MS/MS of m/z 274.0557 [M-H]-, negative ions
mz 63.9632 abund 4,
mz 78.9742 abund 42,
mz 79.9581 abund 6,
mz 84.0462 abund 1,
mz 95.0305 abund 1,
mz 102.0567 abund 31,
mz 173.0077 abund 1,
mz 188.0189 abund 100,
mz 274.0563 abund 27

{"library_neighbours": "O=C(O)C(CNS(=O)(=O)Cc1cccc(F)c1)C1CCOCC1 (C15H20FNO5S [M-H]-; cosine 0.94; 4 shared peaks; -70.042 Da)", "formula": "C11H14FNO4S", "precursor_ion": "C11H13FNO4S-", "smiles": "O=C(O)CCCNS(=O)(=O)Cc1ccc(F)cc1", "name": "4-[(4-fluorophenyl)methanesulfonamido]butanoic acid", "instrument": "Bruker timsTOF Pro 2", "collision_energy": "20/40/60 eV combined", "ccs": "155.5"}
